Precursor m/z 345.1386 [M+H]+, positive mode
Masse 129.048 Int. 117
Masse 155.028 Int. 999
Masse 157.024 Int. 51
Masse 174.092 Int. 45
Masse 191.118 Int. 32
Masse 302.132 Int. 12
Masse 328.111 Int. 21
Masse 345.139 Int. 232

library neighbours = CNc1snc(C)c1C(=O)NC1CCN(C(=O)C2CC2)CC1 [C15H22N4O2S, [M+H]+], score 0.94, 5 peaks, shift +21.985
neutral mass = 344.1307
formula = C17H20N4O2S
fragments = 191.118 C11H15N2O+, 174.092 C11H12NO+, 155.028 C6H7N2OS+, 129.048 C5H9N2S+
smiles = CNc1snc(C)c1C(=O)NCc1cccc(N2CCCC2=O)c1
instrument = Bruker timsTOF Pro 2
collision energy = 20 eV
ccs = 181.1
